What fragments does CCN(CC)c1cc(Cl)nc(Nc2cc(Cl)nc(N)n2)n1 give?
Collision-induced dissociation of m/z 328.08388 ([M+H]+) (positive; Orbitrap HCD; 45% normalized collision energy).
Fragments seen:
HIGH, above 30% of base peak at m/z 328.08407; 292.10734; 250.08542; 226.08550; 202.07434; 170.02296; 123.09166; 95.06032.
MID, 5-30% at m/z 311.05762; 184.06379; 159.06833; 67.02902.
